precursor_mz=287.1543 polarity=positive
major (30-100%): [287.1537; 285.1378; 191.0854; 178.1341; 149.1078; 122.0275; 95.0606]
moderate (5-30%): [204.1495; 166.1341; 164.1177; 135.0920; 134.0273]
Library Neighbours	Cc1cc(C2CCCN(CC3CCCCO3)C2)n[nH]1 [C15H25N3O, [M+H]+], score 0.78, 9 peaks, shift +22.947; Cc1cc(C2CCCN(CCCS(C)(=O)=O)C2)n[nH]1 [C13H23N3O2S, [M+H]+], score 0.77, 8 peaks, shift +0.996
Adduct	[M+H]+
Candidate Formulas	C12H19F5N2 (+0.6 ppm), C12H22N4O2S (+2.4 ppm), C8H22N4O7 (-6.4 ppm), C14H23ClN2O2 (+7.8 ppm); 18 CHNOPSFCl formulas within 10 ppm
Formula	C12H22N4O2S
Rdbe	4
Smiles	Cc1cc(C2CCCN(CCCS(N)(=O)=O)C2)n[nH]1
Instrument	Bruker timsTOF Pro 2
Collision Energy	40 eV
Ccs	161.7
